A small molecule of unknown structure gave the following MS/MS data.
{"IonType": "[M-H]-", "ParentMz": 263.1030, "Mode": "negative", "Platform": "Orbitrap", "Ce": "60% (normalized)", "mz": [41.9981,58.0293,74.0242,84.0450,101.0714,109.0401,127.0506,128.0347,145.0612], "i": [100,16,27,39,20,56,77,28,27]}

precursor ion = C13H15N2O4-
fragments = 128.0347 C5H6NO3-; 127.0506 C5H7N2O2-; 109.0401 C5H5N2O-; 84.0450 C4H6NO-; 41.9981 CNO-
diagnostic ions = 74.0242 = glycinate; 41.9981 = cyanate
formula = C13H16N2O4
rdbe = 7
class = Organic acids and derivatives > Carboxylic acids and derivatives > Amino acids, peptides, and analogues
name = Phenylacetylglutamine
smiles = NC(=O)CCC(NC(=O)Cc1ccccc1)C(=O)O
reported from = Homo sapiens
